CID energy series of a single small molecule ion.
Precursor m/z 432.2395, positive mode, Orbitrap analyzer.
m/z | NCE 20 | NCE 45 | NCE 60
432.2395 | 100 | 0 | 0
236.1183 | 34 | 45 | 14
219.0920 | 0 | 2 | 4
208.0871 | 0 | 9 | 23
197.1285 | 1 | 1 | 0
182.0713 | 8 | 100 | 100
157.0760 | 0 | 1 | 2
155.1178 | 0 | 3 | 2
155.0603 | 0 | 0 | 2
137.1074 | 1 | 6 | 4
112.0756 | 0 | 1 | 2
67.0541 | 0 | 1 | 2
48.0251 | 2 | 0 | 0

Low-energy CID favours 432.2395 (C25H30N5O2+), whereas high-energy CID favours 182.0713 (C11H8N3+).
- How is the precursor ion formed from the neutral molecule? [M+H]+
- Major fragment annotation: 236.1183 C15H14N3+, 208.0871 C13H10N3+, 182.0713 C11H8N3+
- What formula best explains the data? C25H29N5O2
- State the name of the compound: 2-(4-{[4-(4-acetylpiperazin-1-yl)but-2-yn-1-yl]oxy}piperidin-1-yl)quinoline-3-carbonitrile
- Give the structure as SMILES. CC(=O)N1CCN(CC#CCOC2CCN(c3nc4ccccc4cc3C#N)CC2)CC1
